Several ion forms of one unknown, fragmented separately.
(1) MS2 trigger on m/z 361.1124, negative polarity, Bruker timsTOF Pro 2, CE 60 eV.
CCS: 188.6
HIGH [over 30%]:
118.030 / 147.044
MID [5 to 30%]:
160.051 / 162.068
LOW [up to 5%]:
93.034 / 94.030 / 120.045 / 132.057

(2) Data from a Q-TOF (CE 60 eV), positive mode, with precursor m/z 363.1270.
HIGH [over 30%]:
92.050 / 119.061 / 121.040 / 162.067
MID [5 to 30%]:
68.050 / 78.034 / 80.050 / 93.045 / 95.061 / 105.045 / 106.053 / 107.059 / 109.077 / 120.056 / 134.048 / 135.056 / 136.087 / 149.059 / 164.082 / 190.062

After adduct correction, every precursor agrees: 362.1197 from 361.1124 as [M-H]-; 362.1197 from 363.1270 as [M+H]+.
Formula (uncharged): C17H16F2N4O3
Assign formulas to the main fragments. from the [M+H]+ precursor, 162.067 C8H8N3O+; 136.087 C7H10N3+; 106.053 C6H6N2+; 105.045 C6H5N2+; 92.050 C6H6N+
Structure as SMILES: c1ccc(-c2cc(NC(=O)NCc3cccc(OC(F)F)c3)n(C)n2)o1
